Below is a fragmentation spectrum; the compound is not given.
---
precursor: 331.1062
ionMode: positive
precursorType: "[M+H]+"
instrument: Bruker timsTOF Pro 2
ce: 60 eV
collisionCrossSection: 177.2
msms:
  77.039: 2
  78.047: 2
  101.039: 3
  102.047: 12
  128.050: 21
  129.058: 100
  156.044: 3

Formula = C18H13F3N2O
Smiles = Cc1ccc(C(F)(F)F)cc1NC(=O)c1ccc2ncccc2c1
